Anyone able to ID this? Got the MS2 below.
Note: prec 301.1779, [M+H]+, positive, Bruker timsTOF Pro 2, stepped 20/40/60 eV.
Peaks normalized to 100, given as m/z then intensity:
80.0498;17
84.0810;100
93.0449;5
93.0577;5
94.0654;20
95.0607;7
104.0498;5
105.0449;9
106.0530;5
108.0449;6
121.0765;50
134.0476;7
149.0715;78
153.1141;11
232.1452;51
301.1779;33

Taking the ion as [M+H]+, the neutral mass is 301.1779 - 1.0073 = 300.1706 Da.
The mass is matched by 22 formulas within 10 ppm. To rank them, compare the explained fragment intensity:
C12H21FN6O2 -1.3 ppm, 100%
C15H20N6O +2.5 ppm, 100%
C13H25N4O2P -3.0 ppm, 86%
C12H24N6OS -8.7 ppm, 86%
C14H25ClN4O -3.5 ppm, 60%
Tied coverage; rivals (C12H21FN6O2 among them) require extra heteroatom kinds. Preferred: C15H20N6O, +2.5 ppm, RDBE 9.
Identify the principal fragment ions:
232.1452 C13H18N3O+, loss of C2H3N3
149.0715 C8H9N2O+, loss of C7H12N4
121.0765 C7H9N2+, loss of C8H12N4O
94.0654 C6H8N+, loss of C9H13N5O
84.0810 C5H10N+, loss of C10H11N5O; tetrahydropyridinium (piperidine type)
Pieces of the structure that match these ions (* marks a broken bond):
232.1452 *C1CCCN(C(=O)C2CC2c2cnn(C)c2)C1
149.0715 *C(=O)C1CC1c1cnn(C)c1
121.0765 *C1CC1c1cnn(C)c1
84.0810 *C1CCCN(*)C1
These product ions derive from Cn1cc(C2CC2C(=O)N2CCCC(n3ccnn3)C2)cn1, molecular formula C15H20N6O.
